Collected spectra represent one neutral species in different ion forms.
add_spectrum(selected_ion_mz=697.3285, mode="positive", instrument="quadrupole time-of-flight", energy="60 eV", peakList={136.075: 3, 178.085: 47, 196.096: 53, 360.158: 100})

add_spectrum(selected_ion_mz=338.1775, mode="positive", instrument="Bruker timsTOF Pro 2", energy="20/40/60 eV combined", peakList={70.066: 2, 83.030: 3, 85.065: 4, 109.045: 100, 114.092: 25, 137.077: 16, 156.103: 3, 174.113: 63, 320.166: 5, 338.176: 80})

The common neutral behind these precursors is 337.1696 from 697.3285 as [2M+Na]+, 337.1702 from 338.1775 as [M+H]+.
Molecular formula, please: C18H24FNO4. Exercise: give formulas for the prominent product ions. from the [2M+Na]+ precursor, 360.158 C18H24FNNaO4+; 196.096 C8H15NNaO3+; 178.085 C10H12NO2+. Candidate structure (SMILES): CC(Cc1ccccc1F)C(=O)N(CCC(=O)O)CC1CCCO1.
